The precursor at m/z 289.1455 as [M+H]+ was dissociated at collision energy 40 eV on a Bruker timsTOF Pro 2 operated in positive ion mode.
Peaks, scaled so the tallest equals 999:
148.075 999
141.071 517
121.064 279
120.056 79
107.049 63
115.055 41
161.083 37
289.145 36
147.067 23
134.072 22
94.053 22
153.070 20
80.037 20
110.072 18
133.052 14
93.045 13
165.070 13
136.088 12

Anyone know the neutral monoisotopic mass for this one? 288.1375
Which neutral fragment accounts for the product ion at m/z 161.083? C10H8
What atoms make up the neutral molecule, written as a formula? C18H16N4
Structural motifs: aniline nitrogen; benzene ring; pyridine; pyrazole
State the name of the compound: 3-methyl-N-[(naphthalen-1-yl)methyl]-1H-pyrazolo[3,4-b]pyridin-5-amine
Structure, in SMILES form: Cc1n[nH]c2ncc(NCc3cccc4ccccc34)cc12
